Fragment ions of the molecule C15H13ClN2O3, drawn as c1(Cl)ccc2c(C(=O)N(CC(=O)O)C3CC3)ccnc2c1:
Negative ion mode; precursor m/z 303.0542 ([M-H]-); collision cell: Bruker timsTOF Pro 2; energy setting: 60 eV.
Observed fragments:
94.0295 13 C5H4NO-
150.0129 11
162.0109 100 C9H5ClN-
201.0246 11
229.0511 9
CCS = 244.2
